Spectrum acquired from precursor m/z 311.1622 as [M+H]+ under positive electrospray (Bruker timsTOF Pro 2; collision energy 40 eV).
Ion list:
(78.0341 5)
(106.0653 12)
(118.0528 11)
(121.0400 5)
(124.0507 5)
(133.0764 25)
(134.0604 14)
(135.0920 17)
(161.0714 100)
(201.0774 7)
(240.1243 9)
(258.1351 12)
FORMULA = C16H18N6O
SMILES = c1(NC(=O)c2ccc(NC3CC3)nc2)cc(C)nn1CCC#N
